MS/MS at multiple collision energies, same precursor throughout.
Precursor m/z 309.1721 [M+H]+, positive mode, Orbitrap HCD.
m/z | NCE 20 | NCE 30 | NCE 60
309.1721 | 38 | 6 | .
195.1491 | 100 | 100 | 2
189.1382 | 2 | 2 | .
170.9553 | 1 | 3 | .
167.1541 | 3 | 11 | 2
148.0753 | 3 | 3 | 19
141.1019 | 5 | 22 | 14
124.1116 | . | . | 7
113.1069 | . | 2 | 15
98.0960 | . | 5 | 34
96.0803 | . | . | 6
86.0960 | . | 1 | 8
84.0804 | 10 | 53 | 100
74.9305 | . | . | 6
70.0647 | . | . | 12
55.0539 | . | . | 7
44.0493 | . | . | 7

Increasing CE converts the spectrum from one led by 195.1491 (C11H19N2O+) to one led by 84.0804 (C5H10N+).
{"fragments": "195.1491 C11H19N2O+; 167.1541 C10H19N2+; 148.0753 C9H10NO+; 141.1019 C7H13N2O+; 113.1069 C6H13N2+; 98.0960 C6H12N+; 84.0804 C5H10N+; 70.0647 C4H8N+", "formula": "C15H21FN4O2", "smiles": "O=C1NCCCCC1N1CCC(Oc2ncc(F)cn2)CC1"}
